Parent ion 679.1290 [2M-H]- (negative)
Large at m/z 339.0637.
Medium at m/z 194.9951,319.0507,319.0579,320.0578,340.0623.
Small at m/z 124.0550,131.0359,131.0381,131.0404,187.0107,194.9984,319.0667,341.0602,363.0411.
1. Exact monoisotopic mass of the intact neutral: 340.0693
2. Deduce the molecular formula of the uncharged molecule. C15H14F2N2O3S
3. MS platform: Bruker timsTOF Pro 2
4. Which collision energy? 20/40/60 eV combined
5. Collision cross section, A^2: 241.4
